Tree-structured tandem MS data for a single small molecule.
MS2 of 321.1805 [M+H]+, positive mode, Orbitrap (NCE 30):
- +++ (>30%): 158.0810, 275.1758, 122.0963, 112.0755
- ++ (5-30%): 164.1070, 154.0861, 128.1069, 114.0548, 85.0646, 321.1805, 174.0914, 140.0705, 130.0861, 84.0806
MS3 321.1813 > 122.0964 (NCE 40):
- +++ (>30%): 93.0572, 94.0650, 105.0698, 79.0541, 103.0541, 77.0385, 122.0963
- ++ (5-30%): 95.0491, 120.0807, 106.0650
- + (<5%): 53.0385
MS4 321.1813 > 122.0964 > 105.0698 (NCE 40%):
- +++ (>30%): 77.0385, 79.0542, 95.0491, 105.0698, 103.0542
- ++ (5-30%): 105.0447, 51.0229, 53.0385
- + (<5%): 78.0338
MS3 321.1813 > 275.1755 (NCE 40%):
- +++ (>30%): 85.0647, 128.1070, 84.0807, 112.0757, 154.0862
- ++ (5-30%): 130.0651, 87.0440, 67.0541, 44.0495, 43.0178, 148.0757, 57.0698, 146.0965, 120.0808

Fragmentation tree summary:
C17H25N2O4+ -(C9H13NO4)-> C8H12N+ -(H3N)-> C8H9+
C17H25N2O4+ -(CH2O2)-> C16H23N2O2+
Chemical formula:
C17H24N2O4
Name:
4-(2-ethylanilino)-4-oxo-2-(oxolan-2-ylmethylamino)butanoic acid
Structure, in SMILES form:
CCc1ccccc1NC(=O)CC(NCC1CCCO1)C(=O)O
